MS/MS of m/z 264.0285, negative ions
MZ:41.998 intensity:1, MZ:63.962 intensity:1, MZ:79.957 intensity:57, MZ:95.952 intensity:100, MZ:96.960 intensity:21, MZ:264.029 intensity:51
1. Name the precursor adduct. [M-H]-
2. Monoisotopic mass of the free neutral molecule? 265.0369
3. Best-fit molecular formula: C7H11N3O6S
4. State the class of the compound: Organic acids and derivatives > Carboxylic acids and derivatives > Amino acids, peptides, and analogues
5. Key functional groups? amide, urea, piperidine
6. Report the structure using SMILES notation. NC(=O)C1CCC2CN1C(=O)N2OS(=O)(=O)O
7. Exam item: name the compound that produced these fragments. Avibactam
8. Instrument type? Orbitrap ID-X, MSn scans merged into one pseudo-MS2
9. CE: NCE 20/40/45/60 merged
